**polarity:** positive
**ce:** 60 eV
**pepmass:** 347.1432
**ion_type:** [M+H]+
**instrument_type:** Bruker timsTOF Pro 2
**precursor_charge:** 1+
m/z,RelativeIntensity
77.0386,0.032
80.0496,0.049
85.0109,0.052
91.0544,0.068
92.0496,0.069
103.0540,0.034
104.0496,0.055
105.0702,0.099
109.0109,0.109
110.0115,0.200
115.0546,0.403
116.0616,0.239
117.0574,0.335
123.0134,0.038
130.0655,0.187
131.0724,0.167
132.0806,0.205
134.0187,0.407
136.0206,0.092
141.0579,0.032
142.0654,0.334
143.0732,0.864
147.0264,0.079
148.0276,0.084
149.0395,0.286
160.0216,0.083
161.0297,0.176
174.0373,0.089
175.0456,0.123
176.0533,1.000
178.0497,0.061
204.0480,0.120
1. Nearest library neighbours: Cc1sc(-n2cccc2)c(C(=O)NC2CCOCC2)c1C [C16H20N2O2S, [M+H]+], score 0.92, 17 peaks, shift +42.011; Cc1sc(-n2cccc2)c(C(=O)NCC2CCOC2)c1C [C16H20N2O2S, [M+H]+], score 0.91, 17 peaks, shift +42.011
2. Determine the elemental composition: C18H22N2O3S
3. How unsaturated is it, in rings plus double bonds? 9
4. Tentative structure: COC(=O)C1CCN(C(=O)c2c(-n3cccc3)sc(C)c2C)CC1
